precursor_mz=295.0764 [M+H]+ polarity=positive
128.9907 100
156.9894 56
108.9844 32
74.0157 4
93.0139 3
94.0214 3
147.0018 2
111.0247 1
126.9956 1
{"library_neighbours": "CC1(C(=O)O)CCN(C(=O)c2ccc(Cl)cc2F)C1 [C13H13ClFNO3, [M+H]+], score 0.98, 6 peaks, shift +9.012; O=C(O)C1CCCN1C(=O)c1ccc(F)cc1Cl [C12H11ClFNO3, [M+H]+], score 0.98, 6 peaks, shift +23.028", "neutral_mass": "294.0684", "candidate_formulas": "C15H16Cl2N2 (+0.2 ppm), C13H12ClFN4O (+2.6 ppm), C13H15ClN4S (-5.0 ppm); 54 CHNOPSFCl formulas within 10 ppm", "formula": "C13H12ClFN4O", "rdbe": "9", "groups": "amide, benzene ring, pyrrolidine, aryl fluoride, aryl chloride", "smiles": "O=C(c1cc(Cl)ccc1F)N1CCC(c2nnc[nH]2)C1", "instrument": "Bruker timsTOF Pro 2", "collision_energy": "60 eV", "ccs": "164.7"}
